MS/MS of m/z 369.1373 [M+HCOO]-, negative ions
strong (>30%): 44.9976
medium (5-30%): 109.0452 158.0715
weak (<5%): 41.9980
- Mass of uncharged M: 324.1386
- Possible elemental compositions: C12H22ClF5N2 (-0.2 ppm), C18H17FN4O (+1.4 ppm), C10H21F5N4S (-5.0 ppm); 23 CHNOPSFCl formulas within 5 ppm
- Neutral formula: C18H17FN4O
- Identify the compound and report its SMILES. Cn1nccc1-c1cncc(CNC(=O)Cc2ccc(F)cc2)c1
- MS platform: Orbitrap ID-X
- Collision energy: 60% (normalized)
